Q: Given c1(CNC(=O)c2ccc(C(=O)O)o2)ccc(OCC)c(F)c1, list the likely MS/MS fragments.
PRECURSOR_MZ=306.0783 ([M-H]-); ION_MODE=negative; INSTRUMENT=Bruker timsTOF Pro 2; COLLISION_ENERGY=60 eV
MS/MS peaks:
| m/z | rel. int. | ion |
|---|---|---|
| 204.046 | 3 | C11H7FNO2- |
| 190.031 | 20 |  |
| 176.051 | 9 |  |
| 175.022 | 5 |  |
| 156.043 | 4 |  |
| 139.056 | 2 |  |
| 138.036 | 17 | C7H5FNO- |
| 136.020 | 100 |  |
| 121.030 | 4 |  |
| 111.024 | 7 |  |
| 109.017 | 65 | C5H3NO2- |
| 81.021 | 17 |  |
